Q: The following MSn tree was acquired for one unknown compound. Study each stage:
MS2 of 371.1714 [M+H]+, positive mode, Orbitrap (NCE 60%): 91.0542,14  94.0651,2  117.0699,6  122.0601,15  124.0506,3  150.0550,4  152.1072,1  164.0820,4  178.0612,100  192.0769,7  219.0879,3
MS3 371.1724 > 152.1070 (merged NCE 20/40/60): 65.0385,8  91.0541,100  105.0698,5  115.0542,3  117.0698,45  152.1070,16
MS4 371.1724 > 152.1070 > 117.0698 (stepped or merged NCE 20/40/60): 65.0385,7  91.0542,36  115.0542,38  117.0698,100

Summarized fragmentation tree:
C19H23N4O4+ -(C10H9N3O3)-> C9H14NO+ -(H5NO)-> C9H9+
Q: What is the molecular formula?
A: C19H22N4O4
Q: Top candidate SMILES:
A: Cc1[nH]c2cc(=O)[nH]n2c(=O)c1CCC(=O)NC(CO)Cc1ccccc1
Q: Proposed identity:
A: N-(1-benzyl-2-hydroxy-ethyl)-3-(5-methyl-2,7-dioxo-1,4-dihydropyrazolo[1,5-a]pyrimidin-6-yl)propanamide
